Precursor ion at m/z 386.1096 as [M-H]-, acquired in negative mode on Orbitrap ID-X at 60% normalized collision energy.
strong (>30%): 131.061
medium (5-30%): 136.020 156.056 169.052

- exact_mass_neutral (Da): 387.1165
- Candidate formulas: C19H24Cl2FNO2 (+0.2 ppm), C18H18FN5O2S (+0.9 ppm), C21H23ClNO2P (+3.6 ppm), C18H21N5OS2 (-4.8 ppm), C12H20F3N5O4S (-5.0 ppm); 64 CHNOPSFCl formulas within 5 ppm
- Elemental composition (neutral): C18H18FN5O2S
- Known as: Atuveciclib
- Report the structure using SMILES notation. COc1cc(F)ccc1-c1ncnc(Nc2cccc(CS(C)(=N)=O)c2)n1
